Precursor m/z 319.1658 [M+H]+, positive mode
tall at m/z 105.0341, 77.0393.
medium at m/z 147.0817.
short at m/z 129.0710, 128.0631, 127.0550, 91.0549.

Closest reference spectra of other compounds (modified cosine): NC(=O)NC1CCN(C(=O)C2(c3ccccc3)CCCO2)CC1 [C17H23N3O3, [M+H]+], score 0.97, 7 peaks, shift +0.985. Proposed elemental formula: C17H22N2O4. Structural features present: amide, lactam, methoxy, benzene ring. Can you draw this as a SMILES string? COCCN1CN(C(=O)C2(c3ccccc3)CCCO2)CC1=O. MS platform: Bruker timsTOF Pro 2. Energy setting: 60 eV. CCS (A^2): 174.8.
